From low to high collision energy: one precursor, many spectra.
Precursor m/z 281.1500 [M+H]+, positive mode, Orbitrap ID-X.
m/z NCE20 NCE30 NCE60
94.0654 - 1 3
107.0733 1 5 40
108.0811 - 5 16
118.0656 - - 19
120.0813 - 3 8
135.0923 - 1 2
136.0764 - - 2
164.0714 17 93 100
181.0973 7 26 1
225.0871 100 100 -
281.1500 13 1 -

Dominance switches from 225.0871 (C10H13N2O4+) to 164.0714 (C9H10NO2+) across the collision energy range.
{"fragments": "225.0871 C10H13N2O4+, 181.0973 C9H13N2O2+, 164.0714 C9H10NO2+, 118.0656 C8H8N+, 108.0811 C7H10N+, 107.0733 C7H9N+", "formula": "C14H20N2O4", "smiles": "Cc1cc(CC(NC(=O)OC(C)(C)C)C(=O)O)ccn1"}
